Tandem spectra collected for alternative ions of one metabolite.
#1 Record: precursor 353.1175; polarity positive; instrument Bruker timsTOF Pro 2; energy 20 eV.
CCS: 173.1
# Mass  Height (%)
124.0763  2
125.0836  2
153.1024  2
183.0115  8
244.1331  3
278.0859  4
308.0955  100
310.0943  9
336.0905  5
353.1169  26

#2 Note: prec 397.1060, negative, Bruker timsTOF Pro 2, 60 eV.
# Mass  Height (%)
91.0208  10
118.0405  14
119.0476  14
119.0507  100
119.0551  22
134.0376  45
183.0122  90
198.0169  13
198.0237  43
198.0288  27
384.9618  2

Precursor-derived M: 352.1102 from 353.1175 as [M+H]+; 352.1078 from 397.1060 as [M+HCOO]-.
FORMULA	C16H20N2O5S
FRAGMENTS	from the [M+H]+ precursor, 336.0905 C16H18NO5S+; 308.0955 C15H18NO4S+; 278.0859 C14H16NO3S+; 183.0115 C8H7O3S+
SMILES	NC(=O)C12CCOCC1CN(S(=O)(=O)c1cccc3c1OCC3)C2
